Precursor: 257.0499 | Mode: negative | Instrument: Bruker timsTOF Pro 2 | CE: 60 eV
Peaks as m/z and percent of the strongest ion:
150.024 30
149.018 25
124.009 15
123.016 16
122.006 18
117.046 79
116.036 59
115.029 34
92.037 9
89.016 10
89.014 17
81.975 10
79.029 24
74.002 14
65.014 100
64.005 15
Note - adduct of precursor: [M-H]-
What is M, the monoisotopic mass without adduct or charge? 258.0575
Formula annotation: C12H10N4OS
Identify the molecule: N-(3-cyano-4,5-dimethylthiophen-2-yl)pyrazine-2-carboxamide
Compound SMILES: c1(C#N)c(NC(=O)c2cnccn2)sc(C)c1C
